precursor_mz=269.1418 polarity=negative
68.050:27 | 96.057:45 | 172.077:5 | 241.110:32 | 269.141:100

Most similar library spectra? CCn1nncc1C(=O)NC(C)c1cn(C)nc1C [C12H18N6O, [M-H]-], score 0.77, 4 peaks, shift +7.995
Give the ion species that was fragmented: [M-H]-
State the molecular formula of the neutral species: C15H18N4O
Canonical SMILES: O=C(NCC1Cc2ccccc2C1)c1cnnn1CC
Instrument: Bruker timsTOF Pro 2
Collision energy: 20 eV
